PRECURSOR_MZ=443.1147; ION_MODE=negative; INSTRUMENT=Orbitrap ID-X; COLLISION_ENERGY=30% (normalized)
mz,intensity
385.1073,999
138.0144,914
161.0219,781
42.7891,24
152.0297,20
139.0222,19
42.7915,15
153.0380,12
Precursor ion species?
[M-H]-
Which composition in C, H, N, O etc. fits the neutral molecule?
C21H23F3O5S
Best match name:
Seladelpar
Proposed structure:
CCOC(COc1ccc(C(F)(F)F)cc1)CSc1ccc(OCC(=O)O)c(C)c1
